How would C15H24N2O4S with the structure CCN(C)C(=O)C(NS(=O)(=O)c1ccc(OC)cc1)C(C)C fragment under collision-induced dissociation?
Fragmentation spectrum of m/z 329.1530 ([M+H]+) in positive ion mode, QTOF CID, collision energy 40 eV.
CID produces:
77.039 27
79.055 4
92.026 14
107.050 84
123.045 46
135.056 22
155.016 8
171.012 100
Ion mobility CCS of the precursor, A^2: 174.9
